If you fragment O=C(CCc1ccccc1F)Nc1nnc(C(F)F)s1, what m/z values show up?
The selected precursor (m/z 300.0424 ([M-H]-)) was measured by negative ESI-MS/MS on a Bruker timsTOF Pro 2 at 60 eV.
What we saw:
big peaks (over 30%):
143.061, 171.056
mid-size peaks (5 to 30%):
81.976, 141.046, 144.046 [C9H6NO-], 169.041, 170.048, 191.063
Collision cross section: 162.9
